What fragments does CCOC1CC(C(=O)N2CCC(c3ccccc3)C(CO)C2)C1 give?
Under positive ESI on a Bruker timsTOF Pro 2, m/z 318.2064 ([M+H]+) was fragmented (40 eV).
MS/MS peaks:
mz_values = { 91.054, 129.070, 131.086, 145.101, 157.101, 174.128, 192.138, 272.165 };
intensity_values = { 999, 742, 290, 319, 325, 423, 747, 590 };
annotation = ["C7H7+", "C10H9+", "C10H11+", "C11H13+", "C12H13+", "C12H16N+", "C12H18NO+", "C17H22NO2+"]
Ion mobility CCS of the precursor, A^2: 177.2
